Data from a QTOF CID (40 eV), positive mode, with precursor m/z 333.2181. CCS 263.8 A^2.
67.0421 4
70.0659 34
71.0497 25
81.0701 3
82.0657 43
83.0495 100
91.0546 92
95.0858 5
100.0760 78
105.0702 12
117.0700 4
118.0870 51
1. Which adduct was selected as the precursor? [M+H]+
2. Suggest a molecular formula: C19H28N2O3
3. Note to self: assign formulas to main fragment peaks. 118.0870 C5H12NO2+; 100.0760 C5H10NO+; 91.0546 C7H7+; 83.0495 C5H7O+; 82.0657 C5H8N+
4. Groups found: alcohol; urea; benzene ring
5. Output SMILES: O=C(NCC1(O)CCOC1)NCC1(Cc2ccccc2)CCCC1
